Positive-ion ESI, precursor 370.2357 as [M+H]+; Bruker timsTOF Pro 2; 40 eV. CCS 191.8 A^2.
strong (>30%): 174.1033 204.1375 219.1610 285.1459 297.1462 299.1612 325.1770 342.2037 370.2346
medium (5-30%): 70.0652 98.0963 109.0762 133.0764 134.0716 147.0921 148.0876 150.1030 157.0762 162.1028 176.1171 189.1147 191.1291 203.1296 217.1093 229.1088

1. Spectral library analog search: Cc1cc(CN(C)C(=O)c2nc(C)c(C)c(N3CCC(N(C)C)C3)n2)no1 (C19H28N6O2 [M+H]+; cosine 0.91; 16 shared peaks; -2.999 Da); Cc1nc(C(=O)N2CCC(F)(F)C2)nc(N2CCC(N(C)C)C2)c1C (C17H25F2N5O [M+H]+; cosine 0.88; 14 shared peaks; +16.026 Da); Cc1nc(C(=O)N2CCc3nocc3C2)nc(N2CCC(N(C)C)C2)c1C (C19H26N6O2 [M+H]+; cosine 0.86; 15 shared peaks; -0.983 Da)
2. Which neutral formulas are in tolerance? C19H27N7O (+1.9 ppm), C17H37FNO2PS (+4.8 ppm), C18H34F3NOS (-7.8 ppm); 34 CHNOPSFCl formulas within 10 ppm
3. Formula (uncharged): C19H27N7O
4. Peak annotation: 342.2037 C17H24N7O+, 325.1770 C17H21N6O+, 299.1612 C15H19N6O+, 297.1462 C15H17N6O+, 174.1033 C10H12N3+
5. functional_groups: amide, tertiary amine, pyrrolidine, pyrazole, pyrimidine
6. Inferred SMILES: Cc1nc(C(=O)N2CCn3nccc3C2)nc(N2CCC(N(C)C)C2)c1C
